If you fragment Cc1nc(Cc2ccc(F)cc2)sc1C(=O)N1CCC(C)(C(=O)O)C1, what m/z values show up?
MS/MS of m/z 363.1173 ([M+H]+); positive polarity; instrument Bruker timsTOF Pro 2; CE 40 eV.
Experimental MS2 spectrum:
# mass/charge,int,Annotation
84.0811,5,C5H10N+
109.0453,13,C7H6F+
112.0219,43,C5H6NS+
128.0711,17,C6H10NO2+
136.0561,5,
140.0169,13,C6H6NOS+
153.0174,9,
206.0442,17,C11H9FNS+
234.0390,67,C12H9FNOS+
239.0857,21,
267.0807,14,C12H15N2O3S+
363.1178,100,C18H20FN2O3S+
Ion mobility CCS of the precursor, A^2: 187.7
